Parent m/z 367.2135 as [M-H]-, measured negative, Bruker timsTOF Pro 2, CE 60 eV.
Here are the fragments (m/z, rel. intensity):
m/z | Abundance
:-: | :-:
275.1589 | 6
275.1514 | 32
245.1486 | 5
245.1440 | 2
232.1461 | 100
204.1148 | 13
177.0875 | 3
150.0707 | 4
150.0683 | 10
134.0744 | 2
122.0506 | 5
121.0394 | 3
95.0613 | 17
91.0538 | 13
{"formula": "C21H28N4O2", "name": "rac-N-{2-[(3R,4R)-1-(5-ethyl-1H-pyrazole-4-carbonyl)-4-methylpyrrolidin-3-yl]ethyl}-2-phenylacetamide", "smiles": "CCc1[nH]ncc1C(=O)N1CC(C)C(CCNC(=O)Cc2ccccc2)C1"}
